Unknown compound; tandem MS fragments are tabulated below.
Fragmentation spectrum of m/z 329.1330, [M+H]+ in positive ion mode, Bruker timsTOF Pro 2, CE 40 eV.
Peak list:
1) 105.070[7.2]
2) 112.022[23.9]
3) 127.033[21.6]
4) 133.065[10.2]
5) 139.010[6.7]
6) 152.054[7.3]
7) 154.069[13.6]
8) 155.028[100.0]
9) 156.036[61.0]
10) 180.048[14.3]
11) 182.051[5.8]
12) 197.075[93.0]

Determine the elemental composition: C18H20N2O2S. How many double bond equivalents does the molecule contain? 10. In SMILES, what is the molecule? Cc1nc(CC2CC2)sc1C(=O)NC1CCOc2ccccc21.
